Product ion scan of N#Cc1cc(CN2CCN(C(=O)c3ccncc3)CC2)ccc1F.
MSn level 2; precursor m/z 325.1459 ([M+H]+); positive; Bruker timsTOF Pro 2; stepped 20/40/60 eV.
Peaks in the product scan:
big peaks: 134.041 [C8H5FN+] 325.146 [C18H18FN4O+]
mid-size peaks: 78.034 [C5H4N+] 79.042 80.050 [C5H6N+] 94.065 106.029 [C6H4NO+] 107.031 [C7H4F+] 121.077 149.071 [C8H9N2O+] 282.104 [C16H13FN3O+]
small peaks: 93.057
Collision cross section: 175.7
